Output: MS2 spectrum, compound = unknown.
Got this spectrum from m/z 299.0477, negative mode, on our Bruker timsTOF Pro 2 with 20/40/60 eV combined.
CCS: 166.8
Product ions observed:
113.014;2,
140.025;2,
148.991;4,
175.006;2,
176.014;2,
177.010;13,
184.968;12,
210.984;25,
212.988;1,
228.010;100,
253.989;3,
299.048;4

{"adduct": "[M-H]-", "neutral_mass": "300.0545", "precursor_ion": "C12H13Cl2N4O-", "formula": "C12H14Cl2N4O", "rdbe": "7", "groups": "urea, benzene ring, imidazole, aryl chloride", "smiles": "CCNC(=O)NC(C)c1nc2cc(Cl)c(Cl)cc2[nH]1"}
